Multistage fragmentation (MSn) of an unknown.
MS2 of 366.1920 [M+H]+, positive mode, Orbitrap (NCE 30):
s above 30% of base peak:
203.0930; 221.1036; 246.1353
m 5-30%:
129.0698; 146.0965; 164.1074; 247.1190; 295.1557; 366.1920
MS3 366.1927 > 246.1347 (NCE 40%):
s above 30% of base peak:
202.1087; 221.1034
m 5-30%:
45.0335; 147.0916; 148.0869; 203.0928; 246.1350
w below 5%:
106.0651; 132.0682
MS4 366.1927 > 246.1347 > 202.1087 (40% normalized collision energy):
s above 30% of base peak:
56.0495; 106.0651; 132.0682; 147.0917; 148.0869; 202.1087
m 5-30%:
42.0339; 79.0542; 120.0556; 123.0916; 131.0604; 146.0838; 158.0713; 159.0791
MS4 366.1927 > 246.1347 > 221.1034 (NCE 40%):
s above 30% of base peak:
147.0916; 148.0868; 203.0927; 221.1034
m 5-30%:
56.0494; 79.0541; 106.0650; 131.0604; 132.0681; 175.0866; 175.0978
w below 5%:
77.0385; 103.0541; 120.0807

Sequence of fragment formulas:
C20H24N5O2+ -(C8H8O)-> C12H16N5O+ -(C2H4O)-> C10H12N5+
Formula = C20H23N5O2
Smiles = Cc1nn(C)c(C)c1-c1cc(C(=O)N2CCOC(c3ccccc3)C2)[nH]n1
